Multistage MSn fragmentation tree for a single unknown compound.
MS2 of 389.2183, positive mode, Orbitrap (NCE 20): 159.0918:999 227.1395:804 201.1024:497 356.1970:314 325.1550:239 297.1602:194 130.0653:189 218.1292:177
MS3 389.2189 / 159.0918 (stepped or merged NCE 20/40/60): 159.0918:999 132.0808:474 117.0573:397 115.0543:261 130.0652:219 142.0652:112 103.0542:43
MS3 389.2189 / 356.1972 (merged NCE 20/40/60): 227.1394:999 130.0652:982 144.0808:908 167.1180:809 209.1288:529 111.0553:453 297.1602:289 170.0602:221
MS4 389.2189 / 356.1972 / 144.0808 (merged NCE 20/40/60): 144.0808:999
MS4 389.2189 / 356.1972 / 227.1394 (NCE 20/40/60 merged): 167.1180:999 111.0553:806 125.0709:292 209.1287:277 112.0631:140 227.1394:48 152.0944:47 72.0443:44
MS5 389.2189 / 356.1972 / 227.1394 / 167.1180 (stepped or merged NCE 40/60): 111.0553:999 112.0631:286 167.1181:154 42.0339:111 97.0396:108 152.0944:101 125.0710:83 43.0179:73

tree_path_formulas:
C20H29N4O4+, minus C10H18N2O4 gives C10H11N2+
C20H29N4O4+, minus H3NO gives C20H26N3O3+, minus C10H16N2O3 gives C10H10N+
C20H29N4O4+, minus H3NO gives C20H26N3O3+, minus C9H7N gives C11H19N2O3+, minus C2H4O2 gives C9H15N2O+
1. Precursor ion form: [M+H]+
2. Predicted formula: C20H28N4O4
3. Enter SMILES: C(C(=O)NO)C(CC(C)C)C(=O)NC(Cc1c[nH]c2ccccc12)C(=O)NC
4. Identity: Ilomastat
